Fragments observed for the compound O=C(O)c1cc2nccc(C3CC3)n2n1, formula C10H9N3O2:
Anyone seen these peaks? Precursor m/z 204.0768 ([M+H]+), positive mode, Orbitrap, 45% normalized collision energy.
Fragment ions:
65.038; 18.2
91.042; 8.0
92.049; 13.3
93.057; 6.9
95.049; 6.1
104.049; 31.9
118.052; 17.9
131.060; 100.0
133.076; 7.3
157.063; 10.2 C9H7N3+
158.071; 8.9 C9H8N3+
204.077; 28.8 C10H10N3O2+
